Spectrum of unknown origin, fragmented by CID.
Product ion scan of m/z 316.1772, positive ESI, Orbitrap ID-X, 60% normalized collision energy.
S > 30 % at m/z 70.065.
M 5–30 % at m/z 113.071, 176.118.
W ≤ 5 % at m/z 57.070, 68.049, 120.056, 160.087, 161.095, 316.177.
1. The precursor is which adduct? [M+H]+
2. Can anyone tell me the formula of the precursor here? C16H22N5O2+
3. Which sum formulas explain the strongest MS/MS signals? 176.118 C10H14N3+, 113.071 C5H9N2O+, 70.065 C4H8N+
4. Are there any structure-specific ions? 70.065 = pyrrolinium (proline/pyrrolidine immonium); 57.070 = butyl cation
5. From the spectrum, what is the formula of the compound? C16H21N5O2
6. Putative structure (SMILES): n1c(C(=O)N2CCCC2C(N)=O)ccc2nc(C(C)(C)C)cn12
7. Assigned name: 1-{2-tert-butylimidazo[1,2-b]pyridazine-6-carbonyl}pyrrolidine-2-carboxamide
